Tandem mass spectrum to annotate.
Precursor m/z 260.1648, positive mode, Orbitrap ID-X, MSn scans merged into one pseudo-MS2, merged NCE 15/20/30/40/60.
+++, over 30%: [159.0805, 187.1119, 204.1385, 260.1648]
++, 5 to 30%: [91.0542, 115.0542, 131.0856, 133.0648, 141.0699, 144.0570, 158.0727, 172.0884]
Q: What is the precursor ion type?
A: [M+H]+
Q: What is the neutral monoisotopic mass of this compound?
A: 259.1572
Q: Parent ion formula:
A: C16H22NO2+
Q: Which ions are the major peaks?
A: 204.1385 C13H18NO+; 187.1119 C13H15O+; 159.0805 C11H11O+; 133.0648 C9H9O+; 115.0542 C9H7+
Q: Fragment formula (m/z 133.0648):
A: C9H9O+
Q: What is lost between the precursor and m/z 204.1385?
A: C3H4O
Q: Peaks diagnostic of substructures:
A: 91.0542 = benzyl/tropylium
Q: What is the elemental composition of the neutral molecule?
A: C16H21NO2
Q: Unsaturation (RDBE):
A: 7
Q: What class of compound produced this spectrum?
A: Benzenoids / Indanes
Q: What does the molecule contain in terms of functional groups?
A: amide, benzene ring
Q: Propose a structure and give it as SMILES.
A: CCC(=O)NCCC1CCc2ccc3c(c21)CCO3
Q: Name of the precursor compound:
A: Ramelteon
